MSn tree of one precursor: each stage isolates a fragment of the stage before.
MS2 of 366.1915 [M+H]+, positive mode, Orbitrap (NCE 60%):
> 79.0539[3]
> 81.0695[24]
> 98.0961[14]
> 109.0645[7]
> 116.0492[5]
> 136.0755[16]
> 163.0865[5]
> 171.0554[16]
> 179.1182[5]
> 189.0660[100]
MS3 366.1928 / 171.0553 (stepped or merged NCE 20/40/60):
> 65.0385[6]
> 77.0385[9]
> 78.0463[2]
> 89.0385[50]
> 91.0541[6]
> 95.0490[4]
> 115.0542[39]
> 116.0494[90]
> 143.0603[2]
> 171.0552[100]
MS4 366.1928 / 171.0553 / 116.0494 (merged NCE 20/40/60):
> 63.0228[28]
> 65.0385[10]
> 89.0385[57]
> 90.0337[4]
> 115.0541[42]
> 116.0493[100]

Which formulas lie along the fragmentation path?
C20H24N5O2+, minus C10H17N3O gives C10H7N2O+, minus C2HNO gives C8H6N+
Molecular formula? C20H23N5O2
Which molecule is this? N-[1-(3-ETHYL-1,2,4-OXADIAZOL-5-YL)CYCLOHEXYL]-3-PHENYL-1H-PYRAZOLE-5-CARBOXAMIDE
Give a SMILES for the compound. C1CCCC(NC(=O)c2cc(-c3ccccc3)n[nH]2)(c2nc(CC)no2)C1
